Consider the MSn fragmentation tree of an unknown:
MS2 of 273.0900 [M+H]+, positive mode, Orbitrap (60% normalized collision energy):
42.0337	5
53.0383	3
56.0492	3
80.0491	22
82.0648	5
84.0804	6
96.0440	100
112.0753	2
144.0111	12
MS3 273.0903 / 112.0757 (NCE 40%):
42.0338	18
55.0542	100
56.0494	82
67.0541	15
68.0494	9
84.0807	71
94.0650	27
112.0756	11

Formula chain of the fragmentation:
C11H17N2O4S+, minus C5H7NO3S gives C6H10NO+
FORMULA	C11H16N2O4S
SMILES	Cn1ccc(S(=O)(=O)N2CCC(C(=O)O)CC2)c1
